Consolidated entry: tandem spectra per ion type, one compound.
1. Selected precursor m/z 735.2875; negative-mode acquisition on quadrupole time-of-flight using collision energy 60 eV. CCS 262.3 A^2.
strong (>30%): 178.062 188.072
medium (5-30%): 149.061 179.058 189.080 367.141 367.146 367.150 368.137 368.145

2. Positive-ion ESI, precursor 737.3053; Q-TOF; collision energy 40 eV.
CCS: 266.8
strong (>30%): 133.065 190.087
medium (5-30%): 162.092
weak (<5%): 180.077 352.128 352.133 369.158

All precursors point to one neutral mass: 368.1474 from 735.2875 as [2M-H]-, 368.1490 from 737.3053 as [2M+H]+.
Q: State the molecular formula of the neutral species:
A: C19H20N4O4
Q: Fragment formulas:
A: from the [2M+H]+ precursor, 190.087 C11H12NO2+; 162.092 C10H12NO+; 133.065 C9H9O+
Q: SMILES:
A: Cc1cc(C)cc(C(=O)NCC(=O)Nc2cc(C(N)=O)cc(C(N)=O)c2)c1
Q: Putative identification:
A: 5-{2-[(3,5-dimethylphenyl)formamido]acetamido}benzene-1,3-dicarboxamide
